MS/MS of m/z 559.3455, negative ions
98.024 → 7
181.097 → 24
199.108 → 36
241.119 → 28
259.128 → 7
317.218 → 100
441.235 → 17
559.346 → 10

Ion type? [M-H]-
What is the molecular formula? C25H48N6O8
Major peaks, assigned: 441.235 C20H33N4O7-, 317.218 C14H29N4O4-, 241.119 C11H17N2O4-
Name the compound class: Organic acids and derivatives > Carboxylic acids and derivatives > Carboxylic acid derivatives
NP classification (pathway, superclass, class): Fatty acids > Fatty amides
Structural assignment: CC(=O)N(O)CCCCCNC(=O)CCC(=O)N(O)CCCCCNC(=O)CCC(=O)N(O)CCCCCN
Structure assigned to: deferoxamine
Which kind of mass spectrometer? Orbitrap ID-X
Collision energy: 20% (normalized)
